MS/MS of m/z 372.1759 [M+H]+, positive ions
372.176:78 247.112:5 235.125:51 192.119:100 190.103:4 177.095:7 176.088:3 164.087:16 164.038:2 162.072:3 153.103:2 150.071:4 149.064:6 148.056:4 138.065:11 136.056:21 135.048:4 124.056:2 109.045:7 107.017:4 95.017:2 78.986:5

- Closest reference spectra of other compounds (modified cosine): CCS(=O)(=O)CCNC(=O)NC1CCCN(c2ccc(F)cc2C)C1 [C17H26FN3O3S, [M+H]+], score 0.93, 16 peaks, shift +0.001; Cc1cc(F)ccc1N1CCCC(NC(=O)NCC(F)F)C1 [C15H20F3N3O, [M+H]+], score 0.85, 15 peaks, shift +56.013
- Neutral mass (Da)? 371.1679
- Determine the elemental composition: C17H26FN3O3S
- Anyone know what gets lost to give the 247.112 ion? C7H8FN
- Which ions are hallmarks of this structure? 109.045 = fluorobenzyl
- What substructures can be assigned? sulfone, aniline nitrogen, urea, benzene ring, piperidine, aryl fluoride
- Structure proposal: Cc1cc(F)ccc1N1CCCC(NC(=O)N(C)CCS(C)(=O)=O)C1
- Which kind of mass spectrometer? Bruker timsTOF Pro 2
- Collision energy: 20/40/60 eV combined
- Collision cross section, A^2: 183.1
